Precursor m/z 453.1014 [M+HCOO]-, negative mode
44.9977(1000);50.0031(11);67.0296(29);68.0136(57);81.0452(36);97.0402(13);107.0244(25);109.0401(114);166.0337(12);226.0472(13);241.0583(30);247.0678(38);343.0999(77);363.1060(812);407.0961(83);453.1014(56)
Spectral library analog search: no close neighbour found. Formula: C18H15F3N4O4. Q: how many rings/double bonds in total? 12. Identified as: Contezolid. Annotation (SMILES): O=C1C=CN(c2c(F)cc(N3CC(CNc4ccon4)OC3=O)c(F)c2F)CC1. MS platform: Orbitrap ID-X. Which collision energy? NCE 15/20/60 merged.
